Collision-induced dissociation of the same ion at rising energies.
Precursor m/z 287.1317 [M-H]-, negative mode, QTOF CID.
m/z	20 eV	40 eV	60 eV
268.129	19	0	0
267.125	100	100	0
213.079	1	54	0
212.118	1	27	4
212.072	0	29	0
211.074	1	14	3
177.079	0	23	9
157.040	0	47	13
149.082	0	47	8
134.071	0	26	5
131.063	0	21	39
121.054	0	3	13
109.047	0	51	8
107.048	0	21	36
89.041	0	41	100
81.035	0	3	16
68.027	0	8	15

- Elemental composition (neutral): C15H17FN4O
- Give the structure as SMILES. Cc1ccc(C(=O)N2CCCCC2c2nnc[nH]2)c(F)c1
